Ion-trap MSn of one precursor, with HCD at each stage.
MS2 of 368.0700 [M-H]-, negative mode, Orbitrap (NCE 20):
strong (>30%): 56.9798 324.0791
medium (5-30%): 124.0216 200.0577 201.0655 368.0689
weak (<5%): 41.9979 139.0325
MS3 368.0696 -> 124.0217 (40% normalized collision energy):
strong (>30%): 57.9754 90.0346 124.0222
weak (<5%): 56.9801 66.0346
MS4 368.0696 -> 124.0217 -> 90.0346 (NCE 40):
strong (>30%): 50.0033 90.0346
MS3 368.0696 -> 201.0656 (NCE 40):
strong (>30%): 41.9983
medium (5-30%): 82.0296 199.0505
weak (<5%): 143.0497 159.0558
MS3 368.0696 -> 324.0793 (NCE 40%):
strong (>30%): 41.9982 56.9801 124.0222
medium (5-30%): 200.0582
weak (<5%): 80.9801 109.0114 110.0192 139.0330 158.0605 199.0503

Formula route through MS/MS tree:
C18H14N3O4S- -(C12H8N2O4)-> C6H6NS- -(H2S)-> C6H4N-
C18H14N3O4S- -(C7H5NO2S)-> C11H9N2O2-
C18H14N3O4S- -(CO2)-> C17H14N3O2S-
Deduce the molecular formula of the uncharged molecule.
C18H15N3O4S
Resolved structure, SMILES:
CC(=NNC(=O)c1c(-c2ccccc2)noc1C)c1ccc(C(=O)O)s1
Which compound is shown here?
5-{N-[(5-methyl-3-phenyl-4-isoxazolyl)carbonyl]ethanehydrazonoyl}-2-thiophenecarboxylic acid
